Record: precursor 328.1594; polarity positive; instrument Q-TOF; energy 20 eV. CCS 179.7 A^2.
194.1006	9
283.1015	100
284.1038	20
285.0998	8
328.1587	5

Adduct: [M+H]+
Candidate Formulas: C17H21N5S (+1.1 ppm), C16H23ClFN3O (+2.3 ppm), C14H28ClFNO2P (-2.7 ppm); 34 CHNOPSFCl formulas within 10 ppm
Formula: C17H21N5S
Fragments: 283.1015 C15H15N4S+; 194.1006 C11H16NS+
Smiles: C(CNc1ccnc2ccnn12)(c1ccc(SC)cc1)N(C)C
